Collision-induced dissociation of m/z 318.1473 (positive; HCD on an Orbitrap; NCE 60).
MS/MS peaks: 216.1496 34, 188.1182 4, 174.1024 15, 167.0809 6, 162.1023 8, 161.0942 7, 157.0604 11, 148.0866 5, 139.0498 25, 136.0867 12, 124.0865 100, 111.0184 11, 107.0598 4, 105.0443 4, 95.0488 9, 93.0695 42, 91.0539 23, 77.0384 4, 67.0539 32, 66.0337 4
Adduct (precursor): [M+H]+. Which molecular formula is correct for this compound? C16H20ClN5. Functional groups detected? aniline nitrogen; piperidine; pyrrolidine; pyrazole; pyrimidine; aryl chloride. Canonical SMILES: N1(c2ncnc(C)c2C)C2CCC1CC(n1cc(Cl)cn1)C2.
